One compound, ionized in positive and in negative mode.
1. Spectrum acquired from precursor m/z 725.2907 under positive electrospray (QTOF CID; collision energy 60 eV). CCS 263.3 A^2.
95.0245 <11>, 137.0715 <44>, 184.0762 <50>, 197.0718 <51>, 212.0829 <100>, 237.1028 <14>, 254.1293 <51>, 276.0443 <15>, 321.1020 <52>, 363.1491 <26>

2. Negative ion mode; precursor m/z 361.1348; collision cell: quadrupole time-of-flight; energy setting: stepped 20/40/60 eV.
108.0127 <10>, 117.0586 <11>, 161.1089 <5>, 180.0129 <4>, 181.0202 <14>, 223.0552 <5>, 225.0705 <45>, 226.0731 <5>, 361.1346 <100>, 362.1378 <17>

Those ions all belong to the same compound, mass 362.1417 from 725.2907 as [2M+H]+; 362.1421 from 361.1348 as [M-H]-.
Q: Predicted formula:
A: C17H22N4O3S
Q: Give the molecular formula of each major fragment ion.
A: from the [2M+H]+ precursor, 254.1293 C15H16N3O+; 237.1028 C15H13N2O+; 212.0829 C12H10N3O+; 197.0718 C12H9N2O+; 137.0715 C7H9N2O+
Q: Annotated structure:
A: CCNS(=O)(=O)c1ccc2c(c1)N(C(=O)c1cnn(C(C)C)c1)CC2
